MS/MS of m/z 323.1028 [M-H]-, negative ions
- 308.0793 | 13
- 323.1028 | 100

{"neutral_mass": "324.1110", "candidate_formulas": "C18H19ClF2O (+2.6 ppm), C18H16N2O4 (-2.9 ppm), C11H21FN4O2S2 (+3.3 ppm), C8H17ClF4N6O (+3.8 ppm); 32 CHNOPSFCl formulas within 5 ppm", "formula": "C18H16N2O4", "neutral_losses": "CH3 (a methyl radical) to 308.0793", "smiles": "COc1ccc(NC(=O)c2c[nH]c3ccccc3c2=O)c(OC)c1", "instrument": "Orbitrap ID-X", "collision_energy": "NCE 20"}
